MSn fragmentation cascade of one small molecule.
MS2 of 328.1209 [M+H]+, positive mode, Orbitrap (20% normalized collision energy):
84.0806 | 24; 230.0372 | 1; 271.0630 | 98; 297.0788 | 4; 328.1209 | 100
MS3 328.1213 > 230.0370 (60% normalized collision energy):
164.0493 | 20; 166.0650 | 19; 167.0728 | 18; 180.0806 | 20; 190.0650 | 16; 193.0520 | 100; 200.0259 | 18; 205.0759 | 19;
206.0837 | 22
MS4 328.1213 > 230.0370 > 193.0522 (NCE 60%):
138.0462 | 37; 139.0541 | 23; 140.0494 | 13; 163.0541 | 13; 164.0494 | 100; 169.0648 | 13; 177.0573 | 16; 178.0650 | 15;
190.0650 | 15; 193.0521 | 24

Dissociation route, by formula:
C18H19ClN3O+ -(C5H10N2)-> C13H9ClNO+ -(ClH2)-> C13H7NO+
formula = C18H18ClN3O
class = Benzoxazepines / Dibenzoxazepines
smiles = CN1CCN(C2=Nc3ccccc3Oc3ccc(Cl)cc32)CC1
name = loxapine
